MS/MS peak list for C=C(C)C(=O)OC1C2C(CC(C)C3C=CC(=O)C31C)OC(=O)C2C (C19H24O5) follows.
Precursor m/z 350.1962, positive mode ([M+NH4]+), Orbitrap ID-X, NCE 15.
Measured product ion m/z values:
173.096=6 C12H13O+
201.128=7 C14H17O+
219.138=4 C14H19O2+
229.123=8 C15H17O2+
247.133=100 C15H19O3+
333.170=7 C19H25O5+
